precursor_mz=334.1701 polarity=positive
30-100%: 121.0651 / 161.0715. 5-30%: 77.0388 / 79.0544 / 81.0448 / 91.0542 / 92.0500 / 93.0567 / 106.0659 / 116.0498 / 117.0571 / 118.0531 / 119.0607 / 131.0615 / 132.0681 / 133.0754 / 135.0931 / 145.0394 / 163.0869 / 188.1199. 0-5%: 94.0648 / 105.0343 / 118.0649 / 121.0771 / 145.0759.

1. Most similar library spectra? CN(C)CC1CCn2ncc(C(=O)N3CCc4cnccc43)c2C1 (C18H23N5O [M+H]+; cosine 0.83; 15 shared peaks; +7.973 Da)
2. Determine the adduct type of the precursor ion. [M+H]+
3. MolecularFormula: C16H23N5OS
4. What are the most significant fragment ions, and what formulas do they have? 161.0715 C9H9N2O+; 133.0754 C8H9N2+; 106.0659 C7H8N+
5. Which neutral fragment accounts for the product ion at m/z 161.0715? C7H15N3S
6. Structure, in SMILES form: c1(C(=O)NCc2csc(C)n2)cnn2c1CC(CN(C)C)CC2
7. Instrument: Bruker timsTOF Pro 2
8. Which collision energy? 60 eV
9. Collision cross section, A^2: 181.8
